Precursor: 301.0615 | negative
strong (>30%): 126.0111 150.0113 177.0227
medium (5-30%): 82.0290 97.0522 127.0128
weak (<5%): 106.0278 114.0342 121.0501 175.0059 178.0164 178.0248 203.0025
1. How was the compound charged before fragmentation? [M-H]-
2. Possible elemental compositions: C13H11ClN6O (+1.6 ppm), C11H7FN8O2 (+3.9 ppm), C13H13F3N2OS (-4.3 ppm), C18H13ClF2 (+4.6 ppm), C9H17F2N2O3PS (+7.3 ppm); 64 CHNOPSFCl formulas within 10 ppm
3. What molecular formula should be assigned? C13H11ClN6O
4. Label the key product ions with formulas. 177.0227 C9H6ClN2-, 97.0522 C3H5N4-
5. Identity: 1-(4-chlorophenyl)-N-(1-methyl-1H-1,2,4-triazol-3-yl)-1H-pyrazole-4-carboxamide
6. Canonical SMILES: Cn1cnc(NC(=O)c2cnn(-c3ccc(Cl)cc3)c2)n1
7. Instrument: Bruker timsTOF Pro 2
8. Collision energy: 40 eV
9. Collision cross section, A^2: 179.6
